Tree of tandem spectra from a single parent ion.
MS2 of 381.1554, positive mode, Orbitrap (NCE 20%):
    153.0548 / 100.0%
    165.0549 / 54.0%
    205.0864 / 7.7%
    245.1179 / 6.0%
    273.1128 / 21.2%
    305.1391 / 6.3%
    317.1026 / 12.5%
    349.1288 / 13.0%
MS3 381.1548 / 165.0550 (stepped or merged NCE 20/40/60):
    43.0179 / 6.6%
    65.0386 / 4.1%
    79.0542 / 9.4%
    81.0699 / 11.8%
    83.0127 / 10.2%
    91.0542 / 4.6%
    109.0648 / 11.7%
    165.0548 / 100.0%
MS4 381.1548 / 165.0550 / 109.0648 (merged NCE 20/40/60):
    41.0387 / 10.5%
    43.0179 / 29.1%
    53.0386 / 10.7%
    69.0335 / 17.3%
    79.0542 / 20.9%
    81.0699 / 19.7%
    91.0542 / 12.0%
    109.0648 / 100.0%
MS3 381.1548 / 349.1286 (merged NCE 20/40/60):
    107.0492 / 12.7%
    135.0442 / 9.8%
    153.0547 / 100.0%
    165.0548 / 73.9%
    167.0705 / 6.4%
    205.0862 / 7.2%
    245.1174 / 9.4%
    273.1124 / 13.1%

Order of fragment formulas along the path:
C19H25O8+, minus C10H16O5 gives C9H9O3+, minus C2O2 gives C7H9O+
C19H25O8+, minus CH4O gives C18H21O7+
Selected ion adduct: [M+H]+
What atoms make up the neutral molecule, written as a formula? C19H24O8
Identity: methyl 2-(4,5-dihydroxy-6-methoxy-3,6-dimethyl-2-oxocyclohex-3-en-1-yl)oxy-4-hydroxy-3,6-dimethylbenzoate
What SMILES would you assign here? COC(=O)c1c(C)cc(O)c(C)c1OC1C(=O)C(C)=C(O)C(O)C1(C)OC
Known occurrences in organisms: Penicillium roseopurpureum
